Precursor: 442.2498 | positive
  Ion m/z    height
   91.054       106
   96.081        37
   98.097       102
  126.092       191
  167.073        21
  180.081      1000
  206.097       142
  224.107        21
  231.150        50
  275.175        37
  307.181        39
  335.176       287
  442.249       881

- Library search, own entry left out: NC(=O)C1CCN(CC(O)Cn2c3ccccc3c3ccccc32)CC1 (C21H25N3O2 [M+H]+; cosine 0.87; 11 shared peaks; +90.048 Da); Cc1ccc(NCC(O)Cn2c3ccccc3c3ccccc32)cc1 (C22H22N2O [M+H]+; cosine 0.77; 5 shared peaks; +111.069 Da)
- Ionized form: [M+H]+
- Monoisotopic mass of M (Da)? 441.2416
- Proposed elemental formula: C28H31N3O2
- Top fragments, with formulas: 335.176 C21H23N2O2+, 307.181 C20H23N2O+, 231.150 C14H19N2O+, 206.097 C15H12N+, 180.081 C13H10N+, 126.092 C7H12NO+, 98.097 C6H12N+, 91.054 C7H7+
- Which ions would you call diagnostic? 91.054 = benzyl/tropylium
- What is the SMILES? O=C(NCc1ccccc1)C1CCN(CC(O)Cn2c3ccccc3c3ccccc32)CC1
- Instrument: Bruker timsTOF Pro 2
- Energy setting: stepped 20/40/60 eV
- Collision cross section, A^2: 210.4
